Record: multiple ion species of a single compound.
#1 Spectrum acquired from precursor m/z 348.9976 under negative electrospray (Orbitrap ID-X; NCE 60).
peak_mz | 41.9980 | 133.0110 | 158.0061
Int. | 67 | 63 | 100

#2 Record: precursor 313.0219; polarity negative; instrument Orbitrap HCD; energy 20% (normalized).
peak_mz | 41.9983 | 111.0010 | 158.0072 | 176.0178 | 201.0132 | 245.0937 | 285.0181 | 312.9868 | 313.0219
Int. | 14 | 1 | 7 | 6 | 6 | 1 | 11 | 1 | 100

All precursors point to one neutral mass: 314.0282 from 348.9976 as [M+Cl]-; 314.0292 from 313.0219 as [M-H]-.
Formula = C16H11ClN2OS
Fragments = from the [M+Cl]- precursor, 41.9980 CNO-
Smiles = O=C(NN=Cc1cccc(Cl)c1)c1csc2ccccc12
